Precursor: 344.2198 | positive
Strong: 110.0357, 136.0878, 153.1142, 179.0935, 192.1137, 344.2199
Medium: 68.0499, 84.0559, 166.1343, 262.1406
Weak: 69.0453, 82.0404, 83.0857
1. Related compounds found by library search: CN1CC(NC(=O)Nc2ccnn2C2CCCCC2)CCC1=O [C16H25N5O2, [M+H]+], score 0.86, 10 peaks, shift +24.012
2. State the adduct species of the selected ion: [M+H]+
3. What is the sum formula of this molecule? C17H25N7O
4. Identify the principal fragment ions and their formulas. 262.1406 C11H16N7O+, 192.1137 C10H14N3O+, 179.0935 C8H11N4O+, 166.1343 C9H16N3+, 153.1142 C7H13N4+, 136.0878 C7H10N3+, 110.0357 C4H4N3O+, 84.0559 C3H6N3+
5. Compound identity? 1-(1-cyclohexyl-1H-pyrazol-5-yl)-3-{2-methyl-5H,6H,7H,8H-[1,2,4]triazolo[1,5-a]pyridin-8-yl}urea
6. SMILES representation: Cc1nc2n(n1)CCCC2NC(=O)Nc1ccnn1C1CCCCC1
7. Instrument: Bruker timsTOF Pro 2
8. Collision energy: 20/40/60 eV combined
9. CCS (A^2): 186.0
